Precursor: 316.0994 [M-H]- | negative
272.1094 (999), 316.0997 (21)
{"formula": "C17H16FNO4", "fragments": "272.1094 C16H15FNO2-", "smiles": "CN(C(=O)c1cc(C(=O)O)co1)C(c1ccc(F)cc1)C1CC1", "instrument": "Bruker timsTOF Pro 2", "collision_energy": "20 eV", "ccs": "185.1"}
